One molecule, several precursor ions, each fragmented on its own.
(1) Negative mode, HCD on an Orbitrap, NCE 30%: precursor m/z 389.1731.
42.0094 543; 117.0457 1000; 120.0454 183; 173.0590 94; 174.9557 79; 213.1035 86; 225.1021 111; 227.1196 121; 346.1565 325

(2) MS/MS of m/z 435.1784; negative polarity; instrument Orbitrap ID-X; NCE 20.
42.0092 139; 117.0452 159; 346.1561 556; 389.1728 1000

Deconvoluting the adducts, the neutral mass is 390.1804 from 389.1731 as [M-H]-; 390.1802 from 435.1784 as [M+HCOO]-.
- Candidate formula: C21H22N6O2
- MS2 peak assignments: from the [M+HCOO]- precursor, 389.1728 C21H21N6O2-
- Inferred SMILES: O=C(NCc1nnnn1-c1ccccc1)C1CCCCN1C(=O)c1ccccc1
